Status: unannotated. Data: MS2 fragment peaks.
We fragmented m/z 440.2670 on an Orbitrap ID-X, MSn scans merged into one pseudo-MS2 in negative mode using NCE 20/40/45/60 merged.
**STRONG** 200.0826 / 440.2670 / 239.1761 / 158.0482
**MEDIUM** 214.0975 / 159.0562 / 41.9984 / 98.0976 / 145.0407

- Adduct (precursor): [M-H]-
- Write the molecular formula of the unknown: C24H35N5O3
- Candidate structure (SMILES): CC(C)CN(C(=O)C1CN(Cc2nc3ccccc3c(=O)[nH]2)CCO1)C1CCN(C)CC1
